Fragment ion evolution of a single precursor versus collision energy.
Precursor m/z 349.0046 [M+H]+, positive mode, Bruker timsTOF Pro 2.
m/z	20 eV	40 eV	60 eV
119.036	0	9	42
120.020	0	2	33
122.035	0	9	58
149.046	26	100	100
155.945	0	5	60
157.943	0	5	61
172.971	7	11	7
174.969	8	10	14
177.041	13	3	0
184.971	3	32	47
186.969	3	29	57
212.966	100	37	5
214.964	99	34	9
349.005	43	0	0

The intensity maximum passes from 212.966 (C7H6BrN2O+) at low energy to 149.046 (C6H5N4O+) at high energy.
Fragments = 212.966 C7H6BrN2O+, 184.971 C6H6BrN2+, 177.041 C7H5N4O2+, 172.971 C5H6BrN2+, 155.945 C5H3BrN+, 149.046 C6H5N4O+, 120.020 C5H2N3O+, 119.036 C5H3N4+
Formula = C12H9BrN6O2
Smiles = O=C(Cn1[nH]cc2c(=O)ncnc1-2)Nc1ccc(Br)cn1
